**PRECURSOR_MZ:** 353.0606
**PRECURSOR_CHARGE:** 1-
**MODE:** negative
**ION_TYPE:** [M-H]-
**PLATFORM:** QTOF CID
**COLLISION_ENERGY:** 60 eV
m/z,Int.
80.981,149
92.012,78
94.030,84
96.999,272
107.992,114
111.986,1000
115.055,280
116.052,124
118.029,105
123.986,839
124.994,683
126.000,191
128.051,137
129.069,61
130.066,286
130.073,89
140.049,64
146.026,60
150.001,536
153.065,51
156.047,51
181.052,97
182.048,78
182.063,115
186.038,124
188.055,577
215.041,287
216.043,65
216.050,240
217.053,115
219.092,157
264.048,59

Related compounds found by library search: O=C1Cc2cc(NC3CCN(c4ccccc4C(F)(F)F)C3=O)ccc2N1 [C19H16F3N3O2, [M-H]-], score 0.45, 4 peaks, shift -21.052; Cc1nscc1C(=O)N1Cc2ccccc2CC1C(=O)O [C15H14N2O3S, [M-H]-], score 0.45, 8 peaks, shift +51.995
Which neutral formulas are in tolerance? C18H14N2O4S (+1.3 ppm), C12H14ClF3N4O3 (-7.8 ppm), C15H15ClF4O3 (+9.3 ppm); 138 CHNOPSFCl formulas within 10 ppm
Formula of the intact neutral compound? C18H14N2O4S
Looking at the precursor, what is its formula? C18H13N2O4S-
Main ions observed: 215.041 C12H9NOS-; 150.001 C7H4NOS-; 130.066 C9H8N-; 128.051 C9H6N-; 124.994 C5H3NOS-; 123.986 C5H2NOS-; 115.055 C9H7-; 111.986 C4H2NOS-
Name: 2-[2-(furan-2-yl)-1,3-thiazole-5-carbonyl]-1,2,3,4-tetrahydroisoquinoline-3-carboxylic acid
Best-matching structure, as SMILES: O=C(O)C1Cc2ccccc2CN1C(=O)c1cnc(-c2ccco2)s1
